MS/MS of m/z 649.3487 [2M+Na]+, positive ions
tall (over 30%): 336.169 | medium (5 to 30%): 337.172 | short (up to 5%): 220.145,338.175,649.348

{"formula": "C18H23N3O2", "fragments": "336.169 C18H23N3NaO2+", "rdbe": "9", "smiles": "CC(C)n1ccc(C(=O)N2CCCC2COc2ccccc2)n1", "instrument": "Bruker timsTOF Pro 2", "collision_energy": "20/40/60 eV combined", "ccs": "253.0"}
